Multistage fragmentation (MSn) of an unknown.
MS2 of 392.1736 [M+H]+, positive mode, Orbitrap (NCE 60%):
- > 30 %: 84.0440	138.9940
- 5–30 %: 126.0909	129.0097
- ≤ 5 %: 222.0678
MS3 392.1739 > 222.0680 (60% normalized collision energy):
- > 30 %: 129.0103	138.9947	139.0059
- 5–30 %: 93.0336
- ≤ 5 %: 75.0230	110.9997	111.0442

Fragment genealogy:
C20H27ClN3O3+ -(C8H14N2O2)-> C12H13ClNO+
Predicted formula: C20H26ClN3O3. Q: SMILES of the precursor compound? CC(C)N1CC(NC(=O)C2CCCN(C(=O)c3ccc(Cl)cc3)C2)CC1=O.
